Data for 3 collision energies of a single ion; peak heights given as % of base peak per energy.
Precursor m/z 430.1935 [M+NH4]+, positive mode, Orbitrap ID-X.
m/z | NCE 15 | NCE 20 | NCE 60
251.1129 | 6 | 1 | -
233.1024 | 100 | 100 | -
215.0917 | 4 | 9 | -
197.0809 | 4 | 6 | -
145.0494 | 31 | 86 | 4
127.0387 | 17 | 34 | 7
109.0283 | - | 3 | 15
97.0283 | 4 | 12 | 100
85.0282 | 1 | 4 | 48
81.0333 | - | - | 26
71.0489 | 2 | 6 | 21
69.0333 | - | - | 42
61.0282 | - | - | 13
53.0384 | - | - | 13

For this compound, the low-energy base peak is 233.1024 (C10H17O6+) and the high-energy base peak is 97.0283 (C5H5O2+).
fragments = 233.1024 C10H17O6+; 145.0494 C6H9O4+; 127.0387 C6H7O3+; 109.0283 C6H5O2+; 97.0283 C5H5O2+; 85.0282 C4H5O2+; 81.0333 C5H5O+; 71.0489 C4H7O+
formula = C16H28O12
class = Organooxygen compounds / Carbohydrates and carbohydrate conjugates
smiles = CC(C)C(=O)OC1C(O)C(CO)OC(OC2OC(CO)C(O)C(O)C2O)C1O
name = alpha-D-Glucopyranoside, alpha-D-glucopyranosyl, 3-(2-methylpropanoate)
